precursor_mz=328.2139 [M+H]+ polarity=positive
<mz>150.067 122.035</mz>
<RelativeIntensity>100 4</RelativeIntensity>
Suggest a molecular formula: C18H25N5O
Predicted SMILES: Cc1ccc(C(CNC(=O)c2cnn3c2NCCC3)N(C)C)cc1
Which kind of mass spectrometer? Bruker timsTOF Pro 2
Collision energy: 40 eV
CCS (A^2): 185.6
